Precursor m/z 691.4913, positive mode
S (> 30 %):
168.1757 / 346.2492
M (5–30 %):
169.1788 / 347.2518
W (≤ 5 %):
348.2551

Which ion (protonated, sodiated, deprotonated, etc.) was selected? [2M+H]+
Proposed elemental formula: C20H31N3O2
Total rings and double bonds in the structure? 7
Which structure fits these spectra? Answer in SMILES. CNC(=O)c1cccc(NC(=O)C(C)N2CCCC(C(C)C)CC2)c1
Instrument: Bruker timsTOF Pro 2
Energy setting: stepped 20/40/60 eV
CCS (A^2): 272.6
